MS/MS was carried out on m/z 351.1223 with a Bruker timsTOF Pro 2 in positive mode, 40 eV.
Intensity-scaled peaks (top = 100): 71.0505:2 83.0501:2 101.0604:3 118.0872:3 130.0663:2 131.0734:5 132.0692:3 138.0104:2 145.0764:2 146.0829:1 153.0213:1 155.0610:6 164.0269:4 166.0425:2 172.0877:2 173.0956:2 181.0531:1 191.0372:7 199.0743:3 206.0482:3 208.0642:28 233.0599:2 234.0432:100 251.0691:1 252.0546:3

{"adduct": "[M+H]+", "formula": "C16H19ClN4O3", "smiles": "Cc1cn(-c2ccccc2Cl)nc1NC(=O)NC1(CO)CCOC1"}
